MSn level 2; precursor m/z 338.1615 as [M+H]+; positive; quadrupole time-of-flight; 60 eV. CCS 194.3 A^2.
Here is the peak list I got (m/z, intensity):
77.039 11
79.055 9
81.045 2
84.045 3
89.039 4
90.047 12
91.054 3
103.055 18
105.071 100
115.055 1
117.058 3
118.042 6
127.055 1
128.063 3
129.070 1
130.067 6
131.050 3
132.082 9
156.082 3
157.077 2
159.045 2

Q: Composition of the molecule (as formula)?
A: C18H19N5O2
Q: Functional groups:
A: amide; alcohol; benzene ring; imidazole; pyrazole
Q: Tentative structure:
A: O=C(NC1CC(O)C1n1cccn1)c1ccc(Cn2ccnc2)cc1
